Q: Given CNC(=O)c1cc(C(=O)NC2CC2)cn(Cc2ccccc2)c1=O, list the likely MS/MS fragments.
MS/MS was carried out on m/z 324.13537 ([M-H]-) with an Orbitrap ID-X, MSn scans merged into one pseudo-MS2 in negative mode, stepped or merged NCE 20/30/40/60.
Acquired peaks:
# m/z,Height
41.99819,16
182.06066,8
184.07639,50
204.04077,13
232.07191,10
233.08005,15
239.08182,8
241.09746,100
267.11293,18
324.13396,60
